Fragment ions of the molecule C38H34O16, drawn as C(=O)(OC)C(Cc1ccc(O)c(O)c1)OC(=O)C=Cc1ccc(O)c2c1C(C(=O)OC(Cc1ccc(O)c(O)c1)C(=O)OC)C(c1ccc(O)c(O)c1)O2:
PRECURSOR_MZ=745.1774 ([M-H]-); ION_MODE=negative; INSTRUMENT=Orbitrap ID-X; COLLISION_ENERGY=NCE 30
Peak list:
203.0340:31[C11H7O4-] 277.0495:11[C17H9O4-] 279.0288:21[C16H7O5-] 295.0601:30[C17H11O5-] 313.0708:18[C17H13O6-] 321.0395:100[C18H9O6-] 339.0501:87[C18H11O7-] 533.1081:34[C28H21O11-]
